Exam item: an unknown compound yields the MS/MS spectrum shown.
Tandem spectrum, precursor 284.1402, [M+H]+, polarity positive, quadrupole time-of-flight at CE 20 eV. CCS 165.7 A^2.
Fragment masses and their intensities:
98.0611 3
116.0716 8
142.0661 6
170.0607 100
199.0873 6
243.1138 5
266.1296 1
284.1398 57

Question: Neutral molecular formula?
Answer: C16H17N3O2
Question: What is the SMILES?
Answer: CC(=O)NC1CN(C(=O)c2cc3ccccc3nc2C)C1
Question: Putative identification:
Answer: N-[1-(2-methylquinoline-3-carbonyl)azetidin-3-yl]acetamide
